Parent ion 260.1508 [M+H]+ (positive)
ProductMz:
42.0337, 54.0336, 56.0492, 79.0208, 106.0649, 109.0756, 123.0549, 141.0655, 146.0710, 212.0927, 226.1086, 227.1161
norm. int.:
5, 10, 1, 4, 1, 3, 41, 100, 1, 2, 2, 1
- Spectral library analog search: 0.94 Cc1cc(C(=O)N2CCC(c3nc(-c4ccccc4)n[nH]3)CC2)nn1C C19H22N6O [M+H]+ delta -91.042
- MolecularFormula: C13H17N5O
- What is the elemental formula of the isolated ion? C13H18N5O+
- What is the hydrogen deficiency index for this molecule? 8
- Functional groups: amide, pyridine, pyrazole
- In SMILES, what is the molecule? Cc1cc(C(=O)Nc2cccnc2N(C)C)nn1C
- Instrument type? Orbitrap ID-X
- CE: NCE 60
